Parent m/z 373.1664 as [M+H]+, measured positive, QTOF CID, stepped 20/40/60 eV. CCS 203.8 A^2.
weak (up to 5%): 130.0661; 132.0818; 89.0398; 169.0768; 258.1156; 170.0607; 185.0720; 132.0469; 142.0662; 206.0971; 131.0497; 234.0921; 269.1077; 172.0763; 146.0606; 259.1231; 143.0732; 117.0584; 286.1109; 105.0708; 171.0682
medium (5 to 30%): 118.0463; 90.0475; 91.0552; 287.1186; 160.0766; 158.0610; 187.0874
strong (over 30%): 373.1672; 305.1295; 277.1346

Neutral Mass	372.1586
Fragments	305.1295 C19H17N2O2+, 287.1186 C19H15N2O+, 277.1346 C18H17N2O+, 187.0874 C11H11N2O+, 160.0766 C10H10NO+, 158.0610 C10H8NO+, 91.0552 C7H7+, 90.0475 C7H6+
Formula	C22H20N4O2
Smiles	O=C(c1ccc(Cn2ccnc2)cc1)N1CCC2(C1)C(=O)Nc1ccccc12
